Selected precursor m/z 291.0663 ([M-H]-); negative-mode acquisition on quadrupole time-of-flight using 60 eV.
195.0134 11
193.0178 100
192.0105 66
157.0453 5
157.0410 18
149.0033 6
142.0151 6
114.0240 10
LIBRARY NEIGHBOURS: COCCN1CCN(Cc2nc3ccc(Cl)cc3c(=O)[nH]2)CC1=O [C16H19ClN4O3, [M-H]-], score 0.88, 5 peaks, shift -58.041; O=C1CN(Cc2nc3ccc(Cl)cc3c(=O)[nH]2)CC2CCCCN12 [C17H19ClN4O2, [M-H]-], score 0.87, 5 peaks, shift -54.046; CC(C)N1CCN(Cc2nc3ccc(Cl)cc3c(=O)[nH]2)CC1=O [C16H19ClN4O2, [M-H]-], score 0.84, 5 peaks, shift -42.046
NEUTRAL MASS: 292.0727
FORMULA: C13H13ClN4O2
GROUPS: lactam; tertiary amine; benzene ring; piperazine; pyrimidine; aryl chloride
SMILES: [nH]1c(CN2CCNC(=O)C2)nc2ccc(Cl)cc2c1=O
NAME: 6-chloro-2-[(3-oxopiperazin-1-yl)methyl]-3,4-dihydroquinazolin-4-one
